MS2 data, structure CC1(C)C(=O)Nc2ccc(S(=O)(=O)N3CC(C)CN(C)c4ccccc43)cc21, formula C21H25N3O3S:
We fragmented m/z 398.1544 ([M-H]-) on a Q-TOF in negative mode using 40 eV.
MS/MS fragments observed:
159.0691:999[C10H9NO-] 175.0641:376 223.0320:87[C13H7N2S-]
Ion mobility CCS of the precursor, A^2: 192.9
